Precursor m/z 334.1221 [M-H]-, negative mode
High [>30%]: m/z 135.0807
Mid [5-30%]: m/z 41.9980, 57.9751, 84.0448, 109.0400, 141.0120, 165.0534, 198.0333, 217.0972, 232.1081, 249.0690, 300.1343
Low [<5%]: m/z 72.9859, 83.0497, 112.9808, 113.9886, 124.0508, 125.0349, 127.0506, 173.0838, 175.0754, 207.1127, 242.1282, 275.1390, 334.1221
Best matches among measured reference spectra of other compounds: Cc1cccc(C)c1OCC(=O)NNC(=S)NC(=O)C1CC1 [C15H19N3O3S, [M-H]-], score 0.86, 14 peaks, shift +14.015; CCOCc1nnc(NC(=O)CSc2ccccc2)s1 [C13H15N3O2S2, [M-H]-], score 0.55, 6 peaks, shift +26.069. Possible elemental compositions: C10H22N7O2PS (+0.1 ppm), C11H21F4N3O2S (+0.9 ppm), C14H23F2N3S2 (-2.3 ppm), C16H21N3O3S (-2.9 ppm), C16H18FN3O4 (+3.7 ppm); 31 CHNOPSFCl formulas within 5 ppm. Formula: C16H21N3O3S. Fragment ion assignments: 135.0807 C9H11O-, 57.9751 CNS-, 41.9980 CNO-. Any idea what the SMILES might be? C(=O)(NC(=S)NNC(=O)COc1ccc(C(C)C)cc1)C1CC1. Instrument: Orbitrap ID-X. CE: 30% (normalized).
